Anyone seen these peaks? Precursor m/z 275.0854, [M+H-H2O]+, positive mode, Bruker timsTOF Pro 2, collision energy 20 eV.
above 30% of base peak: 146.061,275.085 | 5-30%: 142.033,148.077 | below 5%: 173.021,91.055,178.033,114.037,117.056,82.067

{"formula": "C14H16N2O3S", "smiles": "Cc1cccc(O)c1NC(=O)Cn1c(C)c(C)sc1=O", "name": "2-(4,5-dimethyl-2-oxo-2,3-dihydro-1,3-thiazol-3-yl)-N-(2-hydroxy-6-methylphenyl)acetamide"}
